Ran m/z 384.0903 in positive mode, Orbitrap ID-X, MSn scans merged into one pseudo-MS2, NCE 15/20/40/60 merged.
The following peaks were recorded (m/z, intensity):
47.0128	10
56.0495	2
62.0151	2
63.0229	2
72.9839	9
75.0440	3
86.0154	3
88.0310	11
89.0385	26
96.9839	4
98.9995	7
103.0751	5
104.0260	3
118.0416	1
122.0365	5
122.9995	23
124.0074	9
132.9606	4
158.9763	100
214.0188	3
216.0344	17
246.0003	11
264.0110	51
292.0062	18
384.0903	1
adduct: [M+H]+
neutral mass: 383.0820
precursor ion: C15H25Cl2NO4P+
fragments: 264.0110 C10H13Cl2NOP+, 158.9763 C7H5Cl2+, 89.0385 C7H5+
formula: C15H24Cl2NO4P
rdbe: 4
class: Benzenoids > Benzene and substituted derivatives > Halobenzenes
groups: secondary amine; benzene ring; aryl chloride
smiles: CCOC(OCC)P(=O)(O)CCCNCc1ccc(Cl)c(Cl)c1
